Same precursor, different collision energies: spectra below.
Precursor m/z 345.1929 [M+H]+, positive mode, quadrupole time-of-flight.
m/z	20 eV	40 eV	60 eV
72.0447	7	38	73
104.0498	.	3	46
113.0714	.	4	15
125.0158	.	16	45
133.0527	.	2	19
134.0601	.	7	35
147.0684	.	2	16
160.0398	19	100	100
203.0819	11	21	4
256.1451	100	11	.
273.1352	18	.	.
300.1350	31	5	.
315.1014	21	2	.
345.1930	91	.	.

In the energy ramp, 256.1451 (C15H18N3O+) starts as the base peak and 160.0398 (C9H6NO2+) ends as it.
{"fragments": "300.1350 C16H18N3O3+, 273.1352 C14H17N4O2+, 256.1451 C15H18N3O+, 203.0819 C11H11N2O2+, 160.0398 C9H6NO2+, 134.0601 C8H8NO+, 125.0158 C8HN2+, 113.0714 C5H9N2O+", "formula": "C18H24N4O3", "name": "N,N,3,3-tetramethyl-4-{5-methylfuro[3,2-b]pyridine-2-carbonyl}piperazine-1-carboxamide", "smiles": "Cc1ccc2oc(C(=O)N3CCN(C(=O)N(C)C)CC3(C)C)cc2n1"}
